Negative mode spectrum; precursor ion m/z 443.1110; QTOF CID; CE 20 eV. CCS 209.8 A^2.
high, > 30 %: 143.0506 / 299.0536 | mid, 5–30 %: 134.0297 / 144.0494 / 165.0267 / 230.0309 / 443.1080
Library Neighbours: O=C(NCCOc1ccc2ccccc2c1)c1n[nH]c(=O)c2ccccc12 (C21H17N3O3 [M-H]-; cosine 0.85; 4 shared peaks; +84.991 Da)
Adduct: [M-H]-
Formula: C22H24N2O4S2
Precursor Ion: C22H23N2O4S2-
Smiles: O=S(=O)(c1ccc(CC(=O)NCCOc2ccc3ccccc3c2)s1)N1CCCC1
